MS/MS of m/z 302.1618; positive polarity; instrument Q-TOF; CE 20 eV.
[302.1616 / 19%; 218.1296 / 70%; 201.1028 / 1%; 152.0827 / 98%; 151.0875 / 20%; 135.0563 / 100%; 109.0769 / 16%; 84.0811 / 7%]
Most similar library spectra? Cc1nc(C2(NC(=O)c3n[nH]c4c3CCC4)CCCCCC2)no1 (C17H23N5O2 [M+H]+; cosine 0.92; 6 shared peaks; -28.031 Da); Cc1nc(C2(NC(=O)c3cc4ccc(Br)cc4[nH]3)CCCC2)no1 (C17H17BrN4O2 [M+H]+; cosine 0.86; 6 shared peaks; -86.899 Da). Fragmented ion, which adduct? [M+H]+. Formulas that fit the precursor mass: C10H22F3N5S (-0.9 ppm), C15H19N5O2 (+2.2 ppm), C10H25FN3O4P (-7.1 ppm), C12H25F2NO3S (+7.3 ppm), C11H25ClFN3O3 (-7.7 ppm); 22 CHNOPSFCl formulas within 10 ppm. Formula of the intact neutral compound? C15H19N5O2. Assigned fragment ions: 218.1296 C12H16N3O+, 152.0827 C7H10N3O+, 135.0563 C7H7N2O+. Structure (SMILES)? Cc1nc(C2(NC(=O)c3cc(C4CC4)[nH]n3)CCCC2)no1.
